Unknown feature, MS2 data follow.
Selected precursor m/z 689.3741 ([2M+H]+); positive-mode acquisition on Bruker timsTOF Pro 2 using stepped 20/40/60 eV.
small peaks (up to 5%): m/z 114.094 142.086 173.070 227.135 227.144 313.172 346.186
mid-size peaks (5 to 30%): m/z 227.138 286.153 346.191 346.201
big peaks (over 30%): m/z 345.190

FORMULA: C18H24N4O3
SMILES: CNC(=O)C1(COC)CCCN1C(=O)CCn1cnc2ccccc21
